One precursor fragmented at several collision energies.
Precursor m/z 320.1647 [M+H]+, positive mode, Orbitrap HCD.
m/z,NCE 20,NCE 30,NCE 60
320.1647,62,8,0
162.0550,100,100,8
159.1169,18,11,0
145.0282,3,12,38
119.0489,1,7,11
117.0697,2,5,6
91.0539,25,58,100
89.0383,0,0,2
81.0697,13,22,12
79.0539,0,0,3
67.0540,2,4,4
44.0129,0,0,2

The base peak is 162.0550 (C9H8NO2+) when the collision energy is low and 91.0539 (C7H7+) when it is high.
Q: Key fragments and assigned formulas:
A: 162.0550 C9H8NO2+; 159.1169 C12H15+; 145.0282 C9H5O2+; 119.0489 C8H7O+; 91.0539 C7H7+; 81.0697 C6H9+
Q: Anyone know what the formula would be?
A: C21H21NO2
Q: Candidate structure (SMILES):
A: O=C(NCC1(c2ccccc2)CCCC1)c1cc2ccccc2o1
